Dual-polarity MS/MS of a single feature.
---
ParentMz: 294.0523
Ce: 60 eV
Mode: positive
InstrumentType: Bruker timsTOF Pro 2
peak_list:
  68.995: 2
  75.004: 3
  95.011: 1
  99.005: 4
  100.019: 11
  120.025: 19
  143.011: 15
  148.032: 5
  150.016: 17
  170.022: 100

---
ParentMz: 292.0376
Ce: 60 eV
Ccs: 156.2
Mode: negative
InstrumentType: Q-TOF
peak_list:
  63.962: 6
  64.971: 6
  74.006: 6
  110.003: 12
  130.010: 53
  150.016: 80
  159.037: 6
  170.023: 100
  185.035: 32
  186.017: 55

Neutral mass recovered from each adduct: 293.0450 from 294.0523 as [M+H]+, 293.0449 from 292.0376 as [M-H]-.
- Anyone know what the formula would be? C10H10F3N3O2S
- MS2 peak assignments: from the [M+H]+ precursor, 170.022 C8H3F3N+; 143.011 C7H2F3+
- Connectivity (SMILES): N#Cc1ccc(S(=O)(=O)NCCN)cc1C(F)(F)F
- Common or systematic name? N-(2-aminoethyl)-4-cyano-3-(trifluoromethyl)benzene-1-sulfonamide
